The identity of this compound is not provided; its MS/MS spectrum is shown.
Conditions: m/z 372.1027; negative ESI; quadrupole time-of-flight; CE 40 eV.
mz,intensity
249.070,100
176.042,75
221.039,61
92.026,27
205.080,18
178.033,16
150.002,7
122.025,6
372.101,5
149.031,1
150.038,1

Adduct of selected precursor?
[M-H]-
Theoretical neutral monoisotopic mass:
373.1096
Best-matching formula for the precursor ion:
C18H18N3O4S-
Molecular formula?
C18H19N3O4S
How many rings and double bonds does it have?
11
Which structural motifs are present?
amide; nitro; benzene ring; thiophene
Suggested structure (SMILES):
O=C(Nc1sc2c(c1C(=O)NCC)CCCC2)c1ccccc1[N+](=O)[O-]
